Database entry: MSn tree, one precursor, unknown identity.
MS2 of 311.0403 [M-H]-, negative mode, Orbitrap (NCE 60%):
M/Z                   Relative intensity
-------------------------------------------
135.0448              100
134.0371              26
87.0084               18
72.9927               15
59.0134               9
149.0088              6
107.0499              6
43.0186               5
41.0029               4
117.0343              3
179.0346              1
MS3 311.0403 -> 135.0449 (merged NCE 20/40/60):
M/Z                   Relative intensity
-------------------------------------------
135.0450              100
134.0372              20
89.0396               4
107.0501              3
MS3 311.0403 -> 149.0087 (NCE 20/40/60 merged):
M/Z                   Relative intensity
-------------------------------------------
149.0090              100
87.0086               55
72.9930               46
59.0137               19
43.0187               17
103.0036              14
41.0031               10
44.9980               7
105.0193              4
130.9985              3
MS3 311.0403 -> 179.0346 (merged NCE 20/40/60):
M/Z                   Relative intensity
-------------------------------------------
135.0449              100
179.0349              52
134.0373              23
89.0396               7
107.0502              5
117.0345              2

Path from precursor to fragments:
C13H11O9- -(C5H4O7)-> C8H7O2-
C13H11O9- -(C9H6O3)-> C4H5O6-
C13H11O9- -(C4H4O5)-> C9H7O4-
{"formula": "C13H12O9", "name": "caftaric acid", "smiles": "O=C(C=Cc1ccc(O)c(O)c1)OC(C(=O)O)C(O)C(=O)O", "reported_from": "Vitis vinifera, Echinacea purpurea, Echinacea pallida and 24 more"}
